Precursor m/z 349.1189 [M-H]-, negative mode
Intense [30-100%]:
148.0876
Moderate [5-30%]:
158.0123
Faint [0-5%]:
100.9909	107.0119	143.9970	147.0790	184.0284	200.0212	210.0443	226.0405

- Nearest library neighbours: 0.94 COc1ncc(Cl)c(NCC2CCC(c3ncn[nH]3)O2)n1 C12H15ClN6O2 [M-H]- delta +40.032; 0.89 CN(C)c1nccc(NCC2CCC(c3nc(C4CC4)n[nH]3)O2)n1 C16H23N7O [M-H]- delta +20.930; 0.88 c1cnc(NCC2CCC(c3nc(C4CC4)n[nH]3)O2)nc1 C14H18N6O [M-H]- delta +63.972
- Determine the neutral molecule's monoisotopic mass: 350.1258
- What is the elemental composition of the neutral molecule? C15H19ClN6O2
- Fragmentation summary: 158.0123 C5H5ClN3O-, 148.0876 C8H10N3-, 143.9970 C4H3ClN3O-
- Structure, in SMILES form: COc1ncc(Cl)c(NCC2CCC(c3nc(C4CC4)n[nH]3)O2)n1
- Instrument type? Bruker timsTOF Pro 2
- Which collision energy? 40 eV
- CCS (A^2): 207.7
